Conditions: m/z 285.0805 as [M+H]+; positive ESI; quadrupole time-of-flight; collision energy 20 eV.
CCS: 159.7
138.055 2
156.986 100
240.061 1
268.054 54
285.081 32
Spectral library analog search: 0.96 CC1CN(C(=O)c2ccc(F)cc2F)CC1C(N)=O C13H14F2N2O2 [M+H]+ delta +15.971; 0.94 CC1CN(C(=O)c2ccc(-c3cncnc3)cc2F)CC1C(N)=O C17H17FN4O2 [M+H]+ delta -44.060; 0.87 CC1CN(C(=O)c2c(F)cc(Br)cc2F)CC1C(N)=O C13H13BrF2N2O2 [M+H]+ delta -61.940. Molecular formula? C13H14ClFN2O2. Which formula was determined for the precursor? C13H15ClFN2O2+. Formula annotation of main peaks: 268.054 C13H12ClFNO2+, 156.986 C7H3ClFO+. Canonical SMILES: CC1CN(C(=O)c2ccc(Cl)cc2F)CC1C(N)=O. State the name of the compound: (3S,4S)-1-(4-chloro-2-fluorobenzoyl)-4-methylpyrrolidine-3-carboxamide.
